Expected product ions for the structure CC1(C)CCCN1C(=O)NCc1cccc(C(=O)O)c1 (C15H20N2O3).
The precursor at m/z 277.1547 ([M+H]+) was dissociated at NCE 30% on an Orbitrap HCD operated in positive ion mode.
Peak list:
#M/Z;Rel. Int.;assignment
55.054;50;C4H7+
81.069;2;C6H9+
83.085;100;C6H11+
84.080;23;C5H10N+
98.096;11;C6H12N+
100.112;53;C6H14N+
126.091;32;C7H12NO+
135.044;11;C8H7O2+
160.039;15;C9H6NO2+
259.144;2;C15H19N2O2+
277.155;54;C15H21N2O3+
